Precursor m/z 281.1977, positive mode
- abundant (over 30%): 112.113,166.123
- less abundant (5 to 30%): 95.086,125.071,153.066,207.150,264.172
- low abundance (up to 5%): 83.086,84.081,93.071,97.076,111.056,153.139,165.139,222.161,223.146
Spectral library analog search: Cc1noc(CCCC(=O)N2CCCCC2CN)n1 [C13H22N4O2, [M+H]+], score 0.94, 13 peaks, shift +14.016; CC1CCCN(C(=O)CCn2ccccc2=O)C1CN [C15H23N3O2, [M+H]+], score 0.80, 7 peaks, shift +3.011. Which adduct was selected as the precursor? [M+H]+. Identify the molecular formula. C14H24N4O2. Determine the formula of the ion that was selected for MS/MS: C14H25N4O2+. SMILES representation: Cc1noc(CCCC(=O)N2CCCC(C)C2CN)n1. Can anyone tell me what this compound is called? 1-[2-(aminomethyl)-3-methylpiperidin-1-yl]-4-(3-methyl-1,2,4-oxadiazol-5-yl)butan-1-one. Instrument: Bruker timsTOF Pro 2. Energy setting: 40 eV. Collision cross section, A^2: 161.7.
